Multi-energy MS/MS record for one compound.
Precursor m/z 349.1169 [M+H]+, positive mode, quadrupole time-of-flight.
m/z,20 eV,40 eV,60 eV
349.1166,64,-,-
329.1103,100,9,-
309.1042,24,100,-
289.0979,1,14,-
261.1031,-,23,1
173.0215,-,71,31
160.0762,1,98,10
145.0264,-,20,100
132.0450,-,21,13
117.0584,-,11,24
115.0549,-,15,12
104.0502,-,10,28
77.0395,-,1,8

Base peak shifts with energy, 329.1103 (C18H15F2N2O2+) first, then 145.0264 (C7H4F3+) at the top of the ramp.
{"fragments": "329.1103 C18H15F2N2O2+; 309.1042 C18H14FN2O2+; 289.0979 C18H13N2O2+; 173.0215 C8H4F3O+; 160.0762 C10H10NO+; 145.0264 C7H4F3+", "formula": "C18H15F3N2O2", "smiles": "O=C(Nc1cccc(N2CCCC2=O)c1)c1ccccc1C(F)(F)F"}
